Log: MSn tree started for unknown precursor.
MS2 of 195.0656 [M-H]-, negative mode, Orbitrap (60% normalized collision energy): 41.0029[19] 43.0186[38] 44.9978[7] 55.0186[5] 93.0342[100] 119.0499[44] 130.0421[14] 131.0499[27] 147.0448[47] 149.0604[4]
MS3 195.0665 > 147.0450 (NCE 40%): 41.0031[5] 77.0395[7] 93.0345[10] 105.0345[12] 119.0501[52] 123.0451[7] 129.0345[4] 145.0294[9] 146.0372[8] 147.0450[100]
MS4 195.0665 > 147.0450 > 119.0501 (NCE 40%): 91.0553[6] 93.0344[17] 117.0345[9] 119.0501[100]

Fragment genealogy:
C10H11O4- -(CH4O2)-> C9H7O2- -(CO)-> C8H7O-
FORMULA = C10H12O4
SMILES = O=C(O)C(O)CCc1ccc(O)cc1
NAME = 2-hydroxy-4-(4-hydroxyphenyl)butanoic acid
